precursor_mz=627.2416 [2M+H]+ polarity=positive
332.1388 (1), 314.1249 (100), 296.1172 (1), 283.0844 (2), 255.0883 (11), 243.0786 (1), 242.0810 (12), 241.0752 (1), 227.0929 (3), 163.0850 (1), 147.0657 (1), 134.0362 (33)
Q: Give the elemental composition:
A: C15H15N5O3
Q: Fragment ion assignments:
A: 314.1249 C15H16N5O3+, 255.0883 C13H11N4O2+, 134.0362 C6H4N3O+
Q: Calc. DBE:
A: 11
Q: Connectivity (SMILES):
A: O=C(Nc1ccc(OCC(=O)NC)cc1)c1ccn(CC#N)n1
Q: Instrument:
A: Bruker timsTOF Pro 2
Q: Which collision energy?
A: 20/40/60 eV combined
Q: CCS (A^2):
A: 241.6
